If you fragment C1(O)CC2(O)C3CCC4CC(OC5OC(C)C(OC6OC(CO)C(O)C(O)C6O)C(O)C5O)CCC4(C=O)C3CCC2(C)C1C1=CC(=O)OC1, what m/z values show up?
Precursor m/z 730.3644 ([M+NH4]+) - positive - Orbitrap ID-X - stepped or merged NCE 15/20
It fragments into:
71.049 ... 5 <C4H7O+>, 83.049 ... 4 <C5H7O+>,
85.028 ... 5 <C4H5O2+>, 111.044 ... 12 <C6H7O2+>,
129.054 ... 9 <C6H9O3+>, 145.049 ... 4 <C6H9O4+>,
147.065 ... 4 <C6H11O4+>, 237.076 ... 5 <C12H13O5+>,
255.087 ... 5 <C12H15O6+>, 273.097 ... 5 <C12H17O7+>,
351.195 ... 3 <C23H27O3+>, 369.207 ... 100 <C23H29O4+>
